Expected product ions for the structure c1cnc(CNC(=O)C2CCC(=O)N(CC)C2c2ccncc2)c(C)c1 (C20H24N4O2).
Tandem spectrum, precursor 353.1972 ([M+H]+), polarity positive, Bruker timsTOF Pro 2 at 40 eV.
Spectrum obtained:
80.0502 : 4
106.0658 : 80
118.0658 : 7
123.0923 : 10
124.0760 : 4
130.0658 : 4
132.0818 : 10
135.0923 : 100
149.0723 : 12
149.1078 : 3
173.1077 : 4
175.0869 : 7
201.1030 : 41
203.1188 : 32
205.1340 : 10
212.1190 : 7
219.1135 : 27
CCS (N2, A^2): 182.2
